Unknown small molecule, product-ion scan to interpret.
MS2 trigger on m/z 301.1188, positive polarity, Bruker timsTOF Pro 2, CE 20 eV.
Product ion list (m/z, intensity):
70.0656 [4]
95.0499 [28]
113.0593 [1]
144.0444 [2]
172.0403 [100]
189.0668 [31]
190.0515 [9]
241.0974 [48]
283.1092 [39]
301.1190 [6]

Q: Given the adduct [M+H]+, what is the neutral mass? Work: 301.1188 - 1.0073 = 300.1115 Da.
Entry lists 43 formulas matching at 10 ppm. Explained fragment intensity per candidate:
C9H16N8O2S -0.6 ppm, 100%
C16H16N2O4 +1.7 ppm, 100%
C14H13FN6O -6.5 ppm, 100%
C9H13FN8O3 +6.9 ppm, 96%
Parsimony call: C16H16N2O4 (+1.7 ppm, RDBE 10) beats C9H16N8O2S, which covers the fragments equally but needs more heteroatom kinds.
Main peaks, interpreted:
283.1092 C16H15N2O3+, loss of water (H2O)
241.0974 C14H13N2O2+, loss of acetic acid (C2H4O2)
190.0515 C10H8NO3+, loss of C6H9NO
189.0668 C10H9N2O2+, loss of C6H8O2
172.0403 C10H6NO2+, loss of C6H11NO2
95.0499 C6H7O+, loss of C10H10N2O3
70.0656 C4H8N+, loss of C12H9NO4
Verdict: O=C(O)CC1(NC(=O)c2cccc(-c3cnco3)c2)CCC1 (formula C16H16N2O4).
